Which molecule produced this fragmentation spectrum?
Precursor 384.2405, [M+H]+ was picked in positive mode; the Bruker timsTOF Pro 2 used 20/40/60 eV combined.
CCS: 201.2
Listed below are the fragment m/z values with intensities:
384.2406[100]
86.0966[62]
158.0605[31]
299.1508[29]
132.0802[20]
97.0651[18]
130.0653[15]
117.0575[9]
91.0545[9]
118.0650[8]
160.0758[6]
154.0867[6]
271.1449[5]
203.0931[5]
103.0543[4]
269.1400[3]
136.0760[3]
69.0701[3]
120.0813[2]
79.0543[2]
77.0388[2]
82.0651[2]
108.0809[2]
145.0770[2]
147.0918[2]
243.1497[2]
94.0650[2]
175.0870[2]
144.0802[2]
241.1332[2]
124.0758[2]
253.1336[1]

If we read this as [M+H]+, the neutral should be 384.2405 - 1.0073 = 383.2332 Da.
How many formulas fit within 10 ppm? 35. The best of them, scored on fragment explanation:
C19H34N3O3P -1.4 ppm, 84%
C21H29N5O2 +2.9 ppm, 100%
C16H30ClN9 +5.1 ppm, 92%
C21H29N5O2 accounts for the largest share of fragment intensity and is selected (+2.9 ppm, RDBE 10).
Annotated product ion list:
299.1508 C16H19N4O2+, loss of piperidine (C5H11N)
269.1400 C15H17N4O+, loss of C6H13NO
203.0931 C10H11N4O+, loss of C11H19NO
154.0867 C8H12NO2+, loss of C13H18N4
97.0651 C6H9O+, loss of C15H21N5O
91.0545 C7H7+, loss of C14H23N5O2
86.0966 C5H12N+, loss of C16H18N4O2
Each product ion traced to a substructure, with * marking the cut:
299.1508 *C1(CNC(=O)c2cn(-c3cccc(C)c3)nn2)CCOCC1
203.0931 *NC(=O)c1cn(-c2cccc(C)c2)nn1
97.0651 *CC1(*)CCOCC1
91.0545 *c1cccc(C)c1
Formula C21H29N5O2 - structure C1CCCN(C2(CNC(=O)c3cn(-c4cccc(C)c4)nn3)CCOCC2)C1.
